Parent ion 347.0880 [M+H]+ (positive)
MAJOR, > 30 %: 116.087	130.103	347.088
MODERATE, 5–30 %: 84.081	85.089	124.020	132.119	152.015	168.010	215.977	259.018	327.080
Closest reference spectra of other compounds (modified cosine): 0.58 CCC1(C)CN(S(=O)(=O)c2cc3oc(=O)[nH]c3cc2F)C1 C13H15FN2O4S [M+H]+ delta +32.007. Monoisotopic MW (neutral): 346.0799. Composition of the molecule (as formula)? C14H16F2N2O4S. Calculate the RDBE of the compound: 7. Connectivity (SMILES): O=c1[nH]c2cc(F)c(S(=O)(=O)N3CCCC(CCF)C3)cc2o1. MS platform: Bruker timsTOF Pro 2. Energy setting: stepped 20/40/60 eV. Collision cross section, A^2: 172.1.
